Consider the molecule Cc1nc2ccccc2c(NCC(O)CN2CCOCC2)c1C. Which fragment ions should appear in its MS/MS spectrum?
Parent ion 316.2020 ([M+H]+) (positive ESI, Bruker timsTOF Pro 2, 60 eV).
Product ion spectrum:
70.0653,12 100.0759,100 144.1026,8 158.0949,10 172.1003,11 173.1072,9 184.1000,9 185.1080,27
